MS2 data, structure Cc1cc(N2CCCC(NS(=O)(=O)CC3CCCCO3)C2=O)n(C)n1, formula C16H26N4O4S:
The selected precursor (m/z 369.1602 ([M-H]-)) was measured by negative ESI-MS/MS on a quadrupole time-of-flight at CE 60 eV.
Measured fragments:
(63.9636,1.000); (64.9709,0.149); (78.9739,0.289); (79.9819,0.328); (95.0499,0.362); (110.0729,0.377); (163.0413,0.253); (178.0532,0.161)
Collision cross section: 190.1
